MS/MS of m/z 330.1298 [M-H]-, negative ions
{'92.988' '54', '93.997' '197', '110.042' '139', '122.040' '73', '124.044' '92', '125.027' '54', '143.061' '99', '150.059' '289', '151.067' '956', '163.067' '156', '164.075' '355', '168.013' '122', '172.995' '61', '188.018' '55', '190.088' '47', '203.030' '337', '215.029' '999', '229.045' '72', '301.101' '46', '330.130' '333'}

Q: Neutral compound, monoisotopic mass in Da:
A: 331.1366
Q: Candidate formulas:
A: C14H22FN3O3S (+1.5 ppm), C12H27FNO4PS (-3.5 ppm), C12H19F2N7S (-6.0 ppm), C14H17N7O3 (-6.7 ppm); 52 CHNOPSFCl formulas within 10 ppm
Q: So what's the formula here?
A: C14H22FN3O3S
Q: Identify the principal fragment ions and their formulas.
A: 301.101 C13H18FN2O3S-, 229.045 C9H10FN2O2S-, 203.030 C7H8FN2O2S-, 172.995 C6H4FNO2S-, 110.042 C6H5FN-, 93.997 CH4NO2S-, 92.988 CH3NO2S-
Q: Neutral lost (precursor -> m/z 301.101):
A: CH3N
Q: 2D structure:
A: CNS(=O)(=O)c1ccc(N2CCC(NCCO)CC2)c(F)c1
Q: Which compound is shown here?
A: 3-fluoro-4-{4-[(2-hydroxyethyl)amino]piperidin-1-yl}-N-methylbenzene-1-sulfonamide
Q: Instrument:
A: Bruker timsTOF Pro 2
Q: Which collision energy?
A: 40 eV
Q: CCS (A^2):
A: 188.2
